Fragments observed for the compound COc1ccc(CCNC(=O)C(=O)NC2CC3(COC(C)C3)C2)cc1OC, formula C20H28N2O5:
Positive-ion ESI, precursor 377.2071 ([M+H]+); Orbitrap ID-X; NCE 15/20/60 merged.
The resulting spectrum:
30-100%: 79.054 [C6H7+] / 81.070 [C6H9+] / 107.085 [C8H11+] / 125.096 [C8H13O+] / 165.091 [C10H13O2+]. 5-30%: 55.054 [C4H7+] / 67.054 [C5H7+] / 91.054 [C7H7+] / 105.069 [C8H9+] / 150.067 [C9H10O2+] / 253.119 / 377.209.
